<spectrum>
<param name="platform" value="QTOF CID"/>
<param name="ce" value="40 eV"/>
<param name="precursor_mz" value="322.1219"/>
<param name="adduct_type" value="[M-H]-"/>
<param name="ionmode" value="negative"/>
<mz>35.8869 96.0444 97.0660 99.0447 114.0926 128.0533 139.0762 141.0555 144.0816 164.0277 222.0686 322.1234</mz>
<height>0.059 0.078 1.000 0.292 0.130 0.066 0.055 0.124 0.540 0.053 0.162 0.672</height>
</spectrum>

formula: C17H22ClNO3
smiles: CC1CN(C(=O)CC(C)(C)CC(=O)O)Cc2c(Cl)cccc21
